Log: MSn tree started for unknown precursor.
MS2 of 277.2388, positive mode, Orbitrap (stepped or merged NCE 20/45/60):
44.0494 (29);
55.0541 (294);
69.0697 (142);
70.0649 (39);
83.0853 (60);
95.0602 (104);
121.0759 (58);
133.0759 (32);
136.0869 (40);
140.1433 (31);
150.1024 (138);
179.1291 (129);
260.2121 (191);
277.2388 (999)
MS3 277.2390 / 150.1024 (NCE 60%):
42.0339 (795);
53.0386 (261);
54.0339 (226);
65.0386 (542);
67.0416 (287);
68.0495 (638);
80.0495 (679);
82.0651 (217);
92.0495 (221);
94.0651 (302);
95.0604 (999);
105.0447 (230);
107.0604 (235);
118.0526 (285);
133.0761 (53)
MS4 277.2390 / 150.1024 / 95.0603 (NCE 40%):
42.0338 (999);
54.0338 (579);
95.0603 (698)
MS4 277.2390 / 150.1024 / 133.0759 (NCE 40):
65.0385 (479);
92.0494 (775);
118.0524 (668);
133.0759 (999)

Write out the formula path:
C16H29N4+, minus C8H17N gives C8H12N3+, minus C3H5N gives C5H7N2+
C16H29N4+, minus C8H17N gives C8H12N3+, minus H3N gives C8H9N2+
ADDUCT	[M+H]+
FORMULA	C16H28N4
SMILES	Cn1cc(C2CN(CCC(C)(C)C3CC3)CC2N)cn1
